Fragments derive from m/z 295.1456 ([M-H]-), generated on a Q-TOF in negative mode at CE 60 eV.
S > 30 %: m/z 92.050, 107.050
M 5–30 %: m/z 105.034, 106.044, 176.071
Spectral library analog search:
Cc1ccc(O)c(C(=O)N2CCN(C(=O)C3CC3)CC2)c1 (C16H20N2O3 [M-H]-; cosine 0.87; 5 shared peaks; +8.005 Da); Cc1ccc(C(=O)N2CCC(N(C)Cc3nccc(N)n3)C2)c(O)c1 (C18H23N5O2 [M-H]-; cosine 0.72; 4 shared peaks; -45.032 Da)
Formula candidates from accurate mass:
C18H20N2O2 (+1.3 ppm), C15H21FN2O3 (-2.5 ppm), C8H21FN8OS (-4.8 ppm), C14H26ClFO3 (-8.7 ppm); 24 CHNOPSFCl formulas within 10 ppm
Provide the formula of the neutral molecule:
C18H20N2O2
Which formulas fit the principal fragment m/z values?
176.071 C10H10NO2-; 107.050 C7H7O-; 105.034 C7H5O-; 92.050 C6H6N-
Best-matching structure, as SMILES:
Cc1ccc(O)c(C(=O)N2CCN(c3ccccc3)CC2)c1
Any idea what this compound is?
4-methyl-2-(4-phenylpiperazine-1-carbonyl)phenol
